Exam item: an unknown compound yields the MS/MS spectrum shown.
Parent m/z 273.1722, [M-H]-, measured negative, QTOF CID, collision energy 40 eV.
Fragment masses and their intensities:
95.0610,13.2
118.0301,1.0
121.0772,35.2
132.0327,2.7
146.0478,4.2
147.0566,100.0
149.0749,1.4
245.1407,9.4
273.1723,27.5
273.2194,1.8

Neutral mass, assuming [M-H]-: 273.1722 + 1.0073 = 274.1795 Da.
8 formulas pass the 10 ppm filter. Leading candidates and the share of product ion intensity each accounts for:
C15H22N4O +0.4 ppm, 89%
C12H23FN4O2 -3.7 ppm, 21%
C8H19FN10 +6.0 ppm, 29%
Note: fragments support C15H22N4O best. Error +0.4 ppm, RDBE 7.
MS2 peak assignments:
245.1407 C13H17N4O-, loss of ethylene (C2H4)
147.0566 C8H7N2O-, loss of C7H14N2
146.0478 C8H6N2O-, loss of C7H15N2
121.0772 C7H9N2-, loss of C8H12N2O
95.0610 C5H7N2-, loss of C10H14N2O
Bond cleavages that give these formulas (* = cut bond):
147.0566 *C(=O)Nc1cc(C)ncc1C
121.0772 *Nc1cc(C)ncc1C
Assigned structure Cc1cc(NC(=O)N2CC(N)C3(CCC3)C2)c(C)cn1; molecular formula C15H22N4O.
